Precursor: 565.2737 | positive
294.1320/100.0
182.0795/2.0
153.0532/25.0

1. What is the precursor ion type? [2M+Na]+
2. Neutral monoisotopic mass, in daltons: 271.1420
3. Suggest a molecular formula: C13H21NO5
4. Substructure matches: carboxylic acid; amide
5. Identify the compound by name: 2-[N-(oxan-4-yl)-2-(oxolan-2-yl)acetamido]acetic acid
6. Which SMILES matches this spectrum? O=C(O)CN(C(=O)CC1CCCO1)C1CCOCC1
7. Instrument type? Bruker timsTOF Pro 2
8. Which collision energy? 40 eV
9. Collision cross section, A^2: 232.4
